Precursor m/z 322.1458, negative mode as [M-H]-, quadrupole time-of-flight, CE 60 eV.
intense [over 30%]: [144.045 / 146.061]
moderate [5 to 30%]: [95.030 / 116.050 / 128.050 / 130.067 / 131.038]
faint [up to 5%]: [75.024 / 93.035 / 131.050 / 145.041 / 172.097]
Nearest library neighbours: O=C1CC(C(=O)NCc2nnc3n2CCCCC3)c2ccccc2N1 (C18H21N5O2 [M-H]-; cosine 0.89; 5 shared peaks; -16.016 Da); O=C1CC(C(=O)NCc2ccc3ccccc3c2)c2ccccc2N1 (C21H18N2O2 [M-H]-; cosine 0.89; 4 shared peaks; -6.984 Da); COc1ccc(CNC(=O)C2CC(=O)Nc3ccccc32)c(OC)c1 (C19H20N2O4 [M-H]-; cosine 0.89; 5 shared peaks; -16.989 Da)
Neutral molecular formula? C17H22FNO4
Which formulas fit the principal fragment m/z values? 146.061 C9H8NO-; 144.045 C9H6NO-; 95.030 C6H4F-
Deduced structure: O=C(O)CCN(CC1CCCO1)C(=O)CCc1ccccc1F
